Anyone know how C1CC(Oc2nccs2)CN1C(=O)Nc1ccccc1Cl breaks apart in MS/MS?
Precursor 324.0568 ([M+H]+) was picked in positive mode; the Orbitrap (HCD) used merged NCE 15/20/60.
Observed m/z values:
mz	324.0567	223.0635	197.0380	126.0370	102.0006	96.0442	70.0650	69.0333	68.0492
relative abundance	4	78	10	4	2	10	100	2	5
